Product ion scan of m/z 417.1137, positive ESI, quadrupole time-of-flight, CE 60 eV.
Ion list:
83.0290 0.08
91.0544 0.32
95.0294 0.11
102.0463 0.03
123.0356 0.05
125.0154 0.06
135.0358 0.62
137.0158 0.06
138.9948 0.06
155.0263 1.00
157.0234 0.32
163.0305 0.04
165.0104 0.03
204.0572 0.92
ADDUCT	[M+H]+
NEUTRAL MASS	416.1051
PRECURSOR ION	C20H19ClFN4O3+
FRAGMENTS	155.0263 C8H8ClO+; 137.0158 C8H6Cl+; 125.0154 C7H6Cl+; 95.0294 C6H4F+; 91.0544 C7H7+
DIAGNOSTIC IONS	125.0154 = chlorobenzyl; 91.0544 = benzyl/tropylium
FORMULA	C20H18ClFN4O3
RDBE	13
GROUPS	ester, amide, methoxy, benzene ring, aryl fluoride, aryl chloride
NAME	methyl 3-(4-chlorophenyl)-3-{[1-(4-fluorophenyl)-5-methyl-1H-1,2,4-triazol-3-yl]formamido}propanoate
SMILES	COC(=O)CC(NC(=O)c1nc(C)n(-c2ccc(F)cc2)n1)c1ccc(Cl)cc1
